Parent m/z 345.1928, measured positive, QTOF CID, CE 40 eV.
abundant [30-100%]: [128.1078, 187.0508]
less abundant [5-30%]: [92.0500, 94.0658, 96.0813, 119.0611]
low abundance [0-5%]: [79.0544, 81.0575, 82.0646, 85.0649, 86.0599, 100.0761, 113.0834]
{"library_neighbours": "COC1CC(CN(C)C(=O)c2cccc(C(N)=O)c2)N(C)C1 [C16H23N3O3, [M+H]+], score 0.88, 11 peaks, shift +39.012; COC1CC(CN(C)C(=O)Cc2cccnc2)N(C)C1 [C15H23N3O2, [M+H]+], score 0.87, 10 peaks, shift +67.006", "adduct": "[M+H]+", "neutral_mass": "344.1848", "formula": "C18H24N4O3", "fragments": "187.0508 C10H7N2O2+, 128.1078 C7H14NO+, 119.0611 C7H7N2+", "groups": "amide, methoxy, tertiary amine, pyridine, pyrrolidine, pyrimidine", "smiles": "COC1CC(CN(C)C(=O)c2cnc3cc(C)ccn3c2=O)N(C)C1"}
